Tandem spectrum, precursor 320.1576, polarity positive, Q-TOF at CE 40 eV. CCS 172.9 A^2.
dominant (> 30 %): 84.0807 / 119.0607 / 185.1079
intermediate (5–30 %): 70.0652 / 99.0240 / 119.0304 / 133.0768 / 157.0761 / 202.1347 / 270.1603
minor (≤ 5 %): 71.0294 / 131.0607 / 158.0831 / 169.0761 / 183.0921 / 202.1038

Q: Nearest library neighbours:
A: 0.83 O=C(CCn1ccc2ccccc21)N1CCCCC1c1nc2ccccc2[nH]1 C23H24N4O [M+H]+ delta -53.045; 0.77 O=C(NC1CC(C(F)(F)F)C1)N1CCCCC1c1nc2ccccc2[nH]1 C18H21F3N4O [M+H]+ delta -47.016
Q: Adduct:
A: [M+H]+
Q: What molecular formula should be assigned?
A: C17H19F2N3O
Q: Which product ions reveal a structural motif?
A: 84.0807 = tetrahydropyridinium (piperidine type)
Q: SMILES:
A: FC1(F)C(C)C1C(=O)N1CCCCC1c1nc2ccccc2[nH]1
